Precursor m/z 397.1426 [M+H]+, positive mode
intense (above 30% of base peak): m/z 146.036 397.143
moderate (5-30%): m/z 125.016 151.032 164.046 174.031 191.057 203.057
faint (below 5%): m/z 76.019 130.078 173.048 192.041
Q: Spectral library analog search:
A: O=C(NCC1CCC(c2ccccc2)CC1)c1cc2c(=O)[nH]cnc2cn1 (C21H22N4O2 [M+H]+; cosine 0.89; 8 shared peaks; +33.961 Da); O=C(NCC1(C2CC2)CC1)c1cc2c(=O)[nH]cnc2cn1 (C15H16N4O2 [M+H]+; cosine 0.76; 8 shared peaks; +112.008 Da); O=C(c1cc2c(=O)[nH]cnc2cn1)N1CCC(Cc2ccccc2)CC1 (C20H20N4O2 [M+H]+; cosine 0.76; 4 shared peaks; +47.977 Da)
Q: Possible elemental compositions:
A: C21H21ClN4O2 (+0.1 ppm), C18H21FN2O7 (+5.2 ppm), C22H24N2OS2 (+5.9 ppm); 158 CHNOPSFCl formulas within 10 ppm
Q: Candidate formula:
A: C21H21ClN4O2
Q: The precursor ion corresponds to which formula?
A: C21H22ClN4O2+
Q: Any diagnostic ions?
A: 125.016 = chlorobenzyl
Q: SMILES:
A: O=C(c1cc2c(=O)[nH]cnc2cn1)N1CCCCCC1Cc1ccccc1Cl
Q: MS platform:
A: Bruker timsTOF Pro 2
Q: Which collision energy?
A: stepped 20/40/60 eV
Q: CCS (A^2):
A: 257.4
